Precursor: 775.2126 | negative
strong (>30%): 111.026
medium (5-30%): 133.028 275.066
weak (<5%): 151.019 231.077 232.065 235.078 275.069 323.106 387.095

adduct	[2M-H]-
formula	C16H21FN2O6S
precursor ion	C32H41F2N4O12S2-
smiles	CS(=O)(=O)N1CCC(N(CC(=O)O)C(=O)COc2ccccc2F)CC1
name	2-[2-(2-fluorophenoxy)-N-(1-methanesulfonylpiperidin-4-yl)acetamido]acetic acid
instrument	Bruker timsTOF Pro 2
collision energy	60 eV
ccs	267.9
